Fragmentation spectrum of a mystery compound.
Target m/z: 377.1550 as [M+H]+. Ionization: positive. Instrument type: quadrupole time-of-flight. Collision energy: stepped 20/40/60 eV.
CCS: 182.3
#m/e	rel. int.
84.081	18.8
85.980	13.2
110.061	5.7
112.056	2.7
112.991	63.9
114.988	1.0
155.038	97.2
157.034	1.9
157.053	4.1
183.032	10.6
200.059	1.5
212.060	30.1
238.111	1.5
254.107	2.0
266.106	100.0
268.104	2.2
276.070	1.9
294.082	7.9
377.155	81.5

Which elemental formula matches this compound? C19H22ClFN4O. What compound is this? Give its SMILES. CC(C)c1ncc(Cl)c(C(=O)N2CCC(Nc3ccc(F)cc3)CC2)n1. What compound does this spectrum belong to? 1-[5-chloro-2-(propan-2-yl)pyrimidine-4-carbonyl]-N-(4-fluorophenyl)piperidin-4-amine.
